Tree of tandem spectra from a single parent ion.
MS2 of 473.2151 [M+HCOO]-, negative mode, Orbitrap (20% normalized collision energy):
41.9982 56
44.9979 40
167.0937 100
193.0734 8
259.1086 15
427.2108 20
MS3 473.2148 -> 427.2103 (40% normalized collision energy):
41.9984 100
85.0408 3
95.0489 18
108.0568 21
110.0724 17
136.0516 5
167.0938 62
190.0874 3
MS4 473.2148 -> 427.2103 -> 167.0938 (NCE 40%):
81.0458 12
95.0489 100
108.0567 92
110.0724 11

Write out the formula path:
C22H29N6O6- -(CH2O2)-> C21H27N6O4- -(C14H16N2O3)-> C7H11N4O-
Give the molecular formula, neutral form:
C21H28N6O4
Which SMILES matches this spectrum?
CNC(=O)Cn1nc(NC(=O)NC(C)c2ccc(OCC(=O)NC3CC3)cc2)cc1C
